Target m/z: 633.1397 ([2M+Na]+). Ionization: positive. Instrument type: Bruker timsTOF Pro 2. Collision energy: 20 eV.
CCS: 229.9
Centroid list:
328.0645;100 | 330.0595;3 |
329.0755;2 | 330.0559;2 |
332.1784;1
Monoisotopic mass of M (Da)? 305.0747
Q: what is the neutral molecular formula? C13H12FN5OS
Calculate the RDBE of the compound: 10
